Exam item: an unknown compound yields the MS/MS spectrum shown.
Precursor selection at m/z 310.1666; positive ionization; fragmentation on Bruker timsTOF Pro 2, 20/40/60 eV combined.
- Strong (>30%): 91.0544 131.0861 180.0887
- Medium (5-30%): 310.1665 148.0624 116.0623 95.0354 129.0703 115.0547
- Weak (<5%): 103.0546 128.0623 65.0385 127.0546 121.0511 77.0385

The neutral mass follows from [M+H]+ as 310.1666 - 1.0073 = 309.1593 Da.
At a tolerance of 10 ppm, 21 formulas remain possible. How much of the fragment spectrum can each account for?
C17H19N5O +1.2 ppm, 100%
C14H20FN5O2 -2.5 ppm, 100%
C14H23N5OS -9.7 ppm, 100%
Equal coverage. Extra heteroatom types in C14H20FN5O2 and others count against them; C17H19N5O stands (+1.2 ppm, RDBE 11).
Annotated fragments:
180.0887 C7H10N5O+, loss of C10H10
148.0624 C6H6N5+, loss of C11H14O
131.0861 C10H11+, loss of C7H9N5O
116.0623 C9H8+, loss of C8H12N5O
91.0544 C7H7+, loss of C10H13N5O; benzyl/tropylium
Cleavage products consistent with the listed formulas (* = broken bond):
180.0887 *Nc1cc(COC)nc2ncnn12
131.0861 *CC1CC1c1ccccc1
116.0623 *C1CC1c1ccccc1
91.0544 *C(*)c1ccccc1
Record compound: 5-(methoxymethyl)-N-[(2-phenylcyclopropyl)methyl]-[1,2,4]triazolo[1,5-a]pyrimidin-7-amine [C17H19N5O] COCc1cc(NCC2CC2c2ccccc2)n2ncnc2n1
